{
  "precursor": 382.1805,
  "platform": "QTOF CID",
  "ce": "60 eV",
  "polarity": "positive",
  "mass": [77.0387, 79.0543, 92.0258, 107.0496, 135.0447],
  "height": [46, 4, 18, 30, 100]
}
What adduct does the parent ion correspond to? [M+H]+. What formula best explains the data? C18H27N3O4S. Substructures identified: amide; methoxy; sulfonamide; benzene ring; piperidine; piperazine. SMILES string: COc1ccc(C(=O)N2CCN(S(=O)(=O)N3CCC(C)CC3)CC2)cc1.
